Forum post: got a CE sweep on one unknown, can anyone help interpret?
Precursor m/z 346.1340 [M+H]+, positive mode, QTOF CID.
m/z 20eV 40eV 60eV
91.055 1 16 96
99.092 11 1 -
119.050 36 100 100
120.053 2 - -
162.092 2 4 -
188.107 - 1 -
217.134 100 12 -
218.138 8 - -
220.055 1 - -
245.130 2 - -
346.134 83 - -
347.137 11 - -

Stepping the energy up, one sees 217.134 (C13H17N2O+) lose its lead to 119.050 (C8H7O+).
Q: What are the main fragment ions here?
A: 217.134 C13H17N2O+; 119.050 C8H7O+; 99.092 C5H11N2+; 91.055 C7H7+
Q: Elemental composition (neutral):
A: C16H19N5O2S
Q: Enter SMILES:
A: C(=O)(c1ccc(C)cc1)N1CCN(CC(=O)Nc2nncs2)CC1
